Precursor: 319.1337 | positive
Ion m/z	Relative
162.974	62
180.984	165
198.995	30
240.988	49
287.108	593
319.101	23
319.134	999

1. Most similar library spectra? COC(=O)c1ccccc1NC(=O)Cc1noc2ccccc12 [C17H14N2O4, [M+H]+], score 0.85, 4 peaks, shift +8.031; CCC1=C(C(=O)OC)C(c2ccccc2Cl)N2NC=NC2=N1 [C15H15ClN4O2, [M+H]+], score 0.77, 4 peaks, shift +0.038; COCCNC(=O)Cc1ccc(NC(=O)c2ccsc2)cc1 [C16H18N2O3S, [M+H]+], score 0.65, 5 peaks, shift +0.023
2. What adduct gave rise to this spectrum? [M+H]+
3. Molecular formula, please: C14H18N6OS
4. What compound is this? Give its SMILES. COCc1nsc(N2CC3CN(c4cnccn4)CC3C2)n1
5. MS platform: Orbitrap ID-X
6. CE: NCE 20
